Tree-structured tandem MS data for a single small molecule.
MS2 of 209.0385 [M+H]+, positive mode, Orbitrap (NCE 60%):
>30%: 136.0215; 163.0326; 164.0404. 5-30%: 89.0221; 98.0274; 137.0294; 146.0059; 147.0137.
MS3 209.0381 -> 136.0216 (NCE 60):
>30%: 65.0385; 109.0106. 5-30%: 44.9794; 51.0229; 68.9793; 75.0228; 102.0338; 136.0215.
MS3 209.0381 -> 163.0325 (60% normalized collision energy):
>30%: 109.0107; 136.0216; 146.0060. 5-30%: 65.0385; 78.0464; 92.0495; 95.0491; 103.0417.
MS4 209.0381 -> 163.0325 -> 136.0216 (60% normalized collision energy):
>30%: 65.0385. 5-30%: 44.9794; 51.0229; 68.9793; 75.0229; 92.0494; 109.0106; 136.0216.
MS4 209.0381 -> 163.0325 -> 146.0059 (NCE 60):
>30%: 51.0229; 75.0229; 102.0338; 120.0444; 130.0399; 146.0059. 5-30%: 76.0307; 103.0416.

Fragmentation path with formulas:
C9H9N2O2S+ -(C2H3NO2)-> C7H6NS+
C9H9N2O2S+ -(CH2O2)-> C8H7N2S+ -(CHN)-> C7H6NS+
C9H9N2O2S+ -(CH2O2)-> C8H7N2S+ -(H3N)-> C8H4NS+
{"formula": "C9H8N2O2S", "smiles": "Nc1nc2ccc(CC(=O)O)cc2s1"}
